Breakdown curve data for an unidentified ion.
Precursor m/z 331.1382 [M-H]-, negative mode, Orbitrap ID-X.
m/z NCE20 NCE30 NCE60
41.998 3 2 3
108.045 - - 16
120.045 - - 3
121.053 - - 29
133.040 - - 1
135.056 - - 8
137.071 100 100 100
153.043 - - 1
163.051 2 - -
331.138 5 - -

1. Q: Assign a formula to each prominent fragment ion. 137.071 C7H9N2O-, 108.045 C6H6NO-
2. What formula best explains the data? C14H19F3N4O2
3. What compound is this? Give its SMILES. Cc1c[nH]c(=O)c(CNC(=O)NC2CCN(CC(F)(F)F)C2)c1
